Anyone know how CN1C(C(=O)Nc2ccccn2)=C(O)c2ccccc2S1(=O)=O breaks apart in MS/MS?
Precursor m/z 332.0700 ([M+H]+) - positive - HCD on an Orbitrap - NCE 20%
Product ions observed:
1) 95.0602/100.0 <C5H7N2+>
2) 121.0394/38.7 <C6H5N2O+>
3) 164.0817/32.5 <C8H10N3O+>
4) 332.0698/15.1 <C15H14N3O4S+>
